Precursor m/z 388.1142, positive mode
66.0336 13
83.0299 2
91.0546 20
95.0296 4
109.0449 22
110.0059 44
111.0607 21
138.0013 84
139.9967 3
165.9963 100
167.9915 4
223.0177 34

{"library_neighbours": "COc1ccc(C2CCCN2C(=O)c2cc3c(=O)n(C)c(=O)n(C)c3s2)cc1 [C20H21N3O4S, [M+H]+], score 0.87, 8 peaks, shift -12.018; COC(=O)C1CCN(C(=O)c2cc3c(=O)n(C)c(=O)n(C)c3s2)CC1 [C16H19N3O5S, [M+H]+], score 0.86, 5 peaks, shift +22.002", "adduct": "[M+H]+", "neutral_mass": "387.1064", "formula": "C16H19F2N3O4S", "rdbe": "8", "groups": "amide; alcohol; thiophene; pyrimidine", "smiles": "Cn1c(=O)c2cc(C(=O)NCC3(O)CCC(F)(F)CC3)sc2n(C)c1=O", "instrument": "Bruker timsTOF Pro 2", "collision_energy": "60 eV", "ccs": "191.6"}
